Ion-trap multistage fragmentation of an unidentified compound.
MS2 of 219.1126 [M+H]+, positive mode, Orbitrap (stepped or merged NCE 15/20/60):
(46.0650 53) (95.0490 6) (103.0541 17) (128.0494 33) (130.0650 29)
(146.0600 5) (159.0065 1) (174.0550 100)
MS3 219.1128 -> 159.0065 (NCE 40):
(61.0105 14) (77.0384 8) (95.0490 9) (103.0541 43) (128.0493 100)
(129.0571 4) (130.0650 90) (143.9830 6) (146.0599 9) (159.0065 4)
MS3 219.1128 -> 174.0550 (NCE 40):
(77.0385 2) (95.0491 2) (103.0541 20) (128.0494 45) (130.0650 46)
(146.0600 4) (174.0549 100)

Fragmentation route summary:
C12H15N2O2+ -(C2H7N)-> C10H8NO2+
formula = C12H14N2O2
class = Organoheterocyclic compounds > Indoles and derivatives
smiles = CN(C)Cc1c[nH]c2cc(C(=O)O)ccc12
